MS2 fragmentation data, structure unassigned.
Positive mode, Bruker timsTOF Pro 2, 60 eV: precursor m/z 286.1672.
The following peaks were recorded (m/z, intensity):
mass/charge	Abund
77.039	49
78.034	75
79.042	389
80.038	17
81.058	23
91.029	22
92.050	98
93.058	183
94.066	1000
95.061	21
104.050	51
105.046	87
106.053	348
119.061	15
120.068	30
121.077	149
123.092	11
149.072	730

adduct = [M+H]+
precursor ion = C15H20N5O+
formula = C15H19N5O
rdbe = 9
groups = amide, aniline nitrogen, pyridine
smiles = CN(C)c1ccnc(NC(=O)c2ccc(N(C)C)nc2)c1
